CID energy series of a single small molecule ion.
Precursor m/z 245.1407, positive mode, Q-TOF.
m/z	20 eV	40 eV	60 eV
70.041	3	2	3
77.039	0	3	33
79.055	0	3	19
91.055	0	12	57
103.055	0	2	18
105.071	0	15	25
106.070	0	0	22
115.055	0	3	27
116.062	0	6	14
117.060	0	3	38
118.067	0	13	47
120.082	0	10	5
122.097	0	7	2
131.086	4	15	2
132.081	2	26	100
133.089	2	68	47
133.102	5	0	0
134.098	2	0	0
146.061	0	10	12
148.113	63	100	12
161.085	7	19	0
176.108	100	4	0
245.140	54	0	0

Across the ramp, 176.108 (C11H14NO+) is the base peak at the low end and 132.081 (C9H10N+) at the high end.
1. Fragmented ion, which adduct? [M+H]+
2. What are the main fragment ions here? 176.108 C11H14NO+; 148.113 C10H14N+; 146.061 C9H8NO+; 133.089 C9H11N+; 132.081 C9H10N+; 120.082 C8H10N+; 118.067 C8H8N+; 117.060 C8H7N+
3. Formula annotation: C13H16N4O
4. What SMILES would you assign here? Cc1ccc(NC(=O)C(C)n2cncn2)cc1C
